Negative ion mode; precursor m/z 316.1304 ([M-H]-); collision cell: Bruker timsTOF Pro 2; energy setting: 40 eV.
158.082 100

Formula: C16H19N3O4
Rdbe: 9
Groups: carboxylic acid, amide, pyridine, pyrazole
Smiles: O=C(O)CN(C(=O)Cc1cnn2ccccc12)C1CCOCC1
Name: 2-[N-(oxan-4-yl)-2-{pyrazolo[1,5-a]pyridin-3-yl}acetamido]acetic acid
